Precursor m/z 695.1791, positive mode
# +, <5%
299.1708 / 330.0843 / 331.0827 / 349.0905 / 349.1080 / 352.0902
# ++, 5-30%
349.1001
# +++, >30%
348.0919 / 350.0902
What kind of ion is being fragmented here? [2M+H]+. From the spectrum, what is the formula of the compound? C14H16ClF2N3O3. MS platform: Bruker timsTOF Pro 2. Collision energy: 20 eV. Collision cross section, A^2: 231.3.
